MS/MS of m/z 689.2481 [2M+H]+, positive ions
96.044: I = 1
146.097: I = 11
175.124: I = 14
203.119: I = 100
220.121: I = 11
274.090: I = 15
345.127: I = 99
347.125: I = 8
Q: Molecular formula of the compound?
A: C18H20N2O3S
Q: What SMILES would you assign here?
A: CN1CCC(Nc2cccc(CS(=O)(=O)c3ccccc3)c2)C1=O
Q: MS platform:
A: Bruker timsTOF Pro 2
Q: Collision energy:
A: 40 eV
Q: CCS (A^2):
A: 255.0
